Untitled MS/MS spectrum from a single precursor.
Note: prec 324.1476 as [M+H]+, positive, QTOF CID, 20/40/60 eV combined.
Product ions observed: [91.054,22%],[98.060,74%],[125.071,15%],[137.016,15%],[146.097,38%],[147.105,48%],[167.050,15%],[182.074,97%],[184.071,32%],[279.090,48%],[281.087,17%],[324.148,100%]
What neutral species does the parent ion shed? C2H7N (dimethylamine or ethylamine) to 279.090. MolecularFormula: C16H22ClN3O2. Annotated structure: CN(C)CC(NC(=O)CN1CCCC1=O)c1ccc(Cl)cc1.
